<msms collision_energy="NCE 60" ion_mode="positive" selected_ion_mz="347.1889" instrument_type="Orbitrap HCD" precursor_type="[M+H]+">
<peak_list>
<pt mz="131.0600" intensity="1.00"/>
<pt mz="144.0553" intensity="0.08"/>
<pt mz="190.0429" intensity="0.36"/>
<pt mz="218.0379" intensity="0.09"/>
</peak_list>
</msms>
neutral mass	346.1827
fragments	218.0379 C10H8N3OS+; 190.0429 C9H8N3S+; 144.0553 C8H6N3+; 131.0600 C8H7N2+
formula	C18H26N4OS
rdbe	8
groups	amide, thioether, benzene ring, pyrimidine
smiles	CCCCNc1nc(SCC(=O)NC(C)CC)nc2ccccc12
